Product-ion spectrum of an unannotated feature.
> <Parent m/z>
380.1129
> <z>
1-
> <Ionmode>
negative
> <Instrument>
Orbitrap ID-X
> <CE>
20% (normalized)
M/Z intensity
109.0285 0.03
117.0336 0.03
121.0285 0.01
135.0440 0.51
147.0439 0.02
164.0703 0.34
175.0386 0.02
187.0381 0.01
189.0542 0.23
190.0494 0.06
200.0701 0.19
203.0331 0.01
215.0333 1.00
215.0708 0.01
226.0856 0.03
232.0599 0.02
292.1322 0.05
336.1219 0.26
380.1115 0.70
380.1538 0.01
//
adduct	[M-H]-
formula	C21H19NO6
smiles	c1cccc(CC(NC(=O)Cc2c(C)c3ccc(O)cc3oc2=O)C(=O)O)c1
name	EiM07-28439
